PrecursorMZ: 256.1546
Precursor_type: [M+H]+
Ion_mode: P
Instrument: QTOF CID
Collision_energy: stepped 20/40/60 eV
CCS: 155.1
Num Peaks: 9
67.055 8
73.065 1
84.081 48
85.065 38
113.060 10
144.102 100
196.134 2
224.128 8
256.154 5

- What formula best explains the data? C13H21NO4
- Identify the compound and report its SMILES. COC(=O)C(C)N(C(=O)C1CCOCC1)C1CC1
